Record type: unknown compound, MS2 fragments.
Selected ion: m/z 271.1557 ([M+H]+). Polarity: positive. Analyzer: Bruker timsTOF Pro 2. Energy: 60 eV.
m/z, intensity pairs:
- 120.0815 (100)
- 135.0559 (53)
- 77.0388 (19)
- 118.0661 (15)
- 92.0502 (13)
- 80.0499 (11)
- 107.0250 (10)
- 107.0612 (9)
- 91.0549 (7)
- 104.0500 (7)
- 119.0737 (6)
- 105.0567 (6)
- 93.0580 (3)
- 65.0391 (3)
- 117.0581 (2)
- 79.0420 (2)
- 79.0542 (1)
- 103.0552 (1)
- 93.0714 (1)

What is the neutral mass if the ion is [M+H]+? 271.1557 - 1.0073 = 270.1484 Da.
How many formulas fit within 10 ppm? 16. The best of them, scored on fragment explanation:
C15H18N4O +1.3 ppm, 98%
C12H19FN4O2 -2.9 ppm, 98%
C13H23N2O2P -4.8 ppm, 98%
Candidate C15H18N4O preferred (+1.3 ppm, RDBE 9); candidates such as C12H19FN4O2 achieve the same coverage only with more heteroatom kinds.
Assigned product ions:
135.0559 C7H7N2O+, loss of C8H12N2
120.0815 C8H10N+, loss of C7H9N3O
118.0661 C8H8N+, loss of C7H11N3O
107.0250 C5H3N2O+, loss of C10H16N2
92.0502 C6H6N+, loss of C9H13N3O
80.0499 C5H6N+, loss of C10H13N3O
77.0388 C6H5+, loss of C9H14N4O
Rough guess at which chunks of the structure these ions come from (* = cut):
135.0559 *C(=O)c1cn2c(n1)CCC2
120.0815 *CCc1ccncc1C
118.0661 *CCc1ccncc1C
92.0502 *c1ccncc1C
Formula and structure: C15H18N4O; Cc1cnccc1CCNC(=O)c1cn2c(n1)CCC2
